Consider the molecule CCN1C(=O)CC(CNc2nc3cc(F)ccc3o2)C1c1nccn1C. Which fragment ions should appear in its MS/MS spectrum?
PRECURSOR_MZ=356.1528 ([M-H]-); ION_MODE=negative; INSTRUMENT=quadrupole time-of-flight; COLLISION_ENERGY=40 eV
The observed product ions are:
SMALL PEAKS [below 5%] | 126.036, 197.036 [C11H5N2O2-], 217.042 [C11H6FN2O2-]
MID-SIZE PEAKS [5-30%] | 136.020, 356.154 [C18H19FN5O2-]
BIG PEAKS [above 30% of base peak] | 150.023, 151.031 [C7H4FN2O-]
CCS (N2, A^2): 184.1
